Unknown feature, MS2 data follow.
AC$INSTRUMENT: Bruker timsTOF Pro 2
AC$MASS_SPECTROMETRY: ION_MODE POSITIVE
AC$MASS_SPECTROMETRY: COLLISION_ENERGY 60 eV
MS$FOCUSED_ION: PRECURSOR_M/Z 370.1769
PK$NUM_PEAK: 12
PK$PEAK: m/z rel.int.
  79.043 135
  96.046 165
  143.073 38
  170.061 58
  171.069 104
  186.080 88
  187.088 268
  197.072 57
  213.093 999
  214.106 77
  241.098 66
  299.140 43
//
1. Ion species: [M+H]+
2. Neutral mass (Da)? 369.1689
3. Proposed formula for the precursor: C20H24N3O4+
4. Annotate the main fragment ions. 187.088 C11H11N2O+, 186.080 C11H10N2O+, 171.069 C11H9NO+, 96.046 C5H6NO+, 79.043 C5H5N+
5. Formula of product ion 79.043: C5H5N+
6. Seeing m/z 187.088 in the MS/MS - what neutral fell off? C9H13NO3
7. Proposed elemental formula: C20H23N3O4
8. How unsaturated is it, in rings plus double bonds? 11
9. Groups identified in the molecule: amide; benzene ring; pyridine
10. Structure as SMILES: CC(NC(=O)C1CCOCC1)C(=O)Nc1ccc(Oc2ccncc2)cc1
